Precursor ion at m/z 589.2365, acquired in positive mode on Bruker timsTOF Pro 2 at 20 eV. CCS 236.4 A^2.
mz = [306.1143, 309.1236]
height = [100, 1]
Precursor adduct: [2M+Na]+
What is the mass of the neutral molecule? 283.1242
Based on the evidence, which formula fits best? C14H21NO3S
Assigned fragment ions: 306.1143 C14H21NNaO3S+
